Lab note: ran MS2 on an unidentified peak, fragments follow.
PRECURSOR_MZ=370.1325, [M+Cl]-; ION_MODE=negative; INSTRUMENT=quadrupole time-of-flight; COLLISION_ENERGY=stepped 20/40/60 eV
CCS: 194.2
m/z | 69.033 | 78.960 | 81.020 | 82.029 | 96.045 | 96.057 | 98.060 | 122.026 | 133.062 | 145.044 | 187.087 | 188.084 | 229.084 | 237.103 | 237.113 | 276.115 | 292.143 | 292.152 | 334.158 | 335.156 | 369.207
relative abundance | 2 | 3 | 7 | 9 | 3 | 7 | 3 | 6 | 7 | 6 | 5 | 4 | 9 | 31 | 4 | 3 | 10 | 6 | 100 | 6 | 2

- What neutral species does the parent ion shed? ClH (hydrogen chloride) to 334.158
- Write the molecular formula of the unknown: C20H21N3O2
- Groups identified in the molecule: amide, aniline nitrogen, benzene ring
- Enter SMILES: Cc1cc(CC(=O)Nc2ccccc2NCc2ccccc2C)no1
- Name: 2-(5-methyl-1,2-oxazol-3-yl)-N-(2-{[(2-methylphenyl)methyl]amino}phenyl)acetamide
